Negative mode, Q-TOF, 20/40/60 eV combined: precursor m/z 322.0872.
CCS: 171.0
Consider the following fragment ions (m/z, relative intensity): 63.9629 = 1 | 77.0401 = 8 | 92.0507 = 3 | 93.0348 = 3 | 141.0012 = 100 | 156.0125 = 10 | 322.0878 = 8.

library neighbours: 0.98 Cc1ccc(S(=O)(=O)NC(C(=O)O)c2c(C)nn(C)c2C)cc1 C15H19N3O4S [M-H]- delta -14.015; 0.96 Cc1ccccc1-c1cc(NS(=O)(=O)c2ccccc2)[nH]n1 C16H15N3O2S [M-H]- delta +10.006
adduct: [M-H]-
formula: C14H17N3O4S
precursor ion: C14H16N3O4S-
smiles: Cc1nn(C)c(C)c1C(NS(=O)(=O)c1ccccc1)C(=O)O
